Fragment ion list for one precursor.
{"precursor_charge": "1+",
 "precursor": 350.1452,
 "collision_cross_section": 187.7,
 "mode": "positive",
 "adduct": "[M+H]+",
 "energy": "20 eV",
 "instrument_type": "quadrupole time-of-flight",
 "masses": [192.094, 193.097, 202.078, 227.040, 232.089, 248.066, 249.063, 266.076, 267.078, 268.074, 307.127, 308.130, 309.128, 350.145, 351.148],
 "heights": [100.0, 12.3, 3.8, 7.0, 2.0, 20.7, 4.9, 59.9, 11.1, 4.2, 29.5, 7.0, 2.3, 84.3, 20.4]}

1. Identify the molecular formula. C16H20FN5OS
2. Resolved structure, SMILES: CC(C)(C)SCC(=O)Nc1cc(-n2nnnc2C2CC2)ccc1F
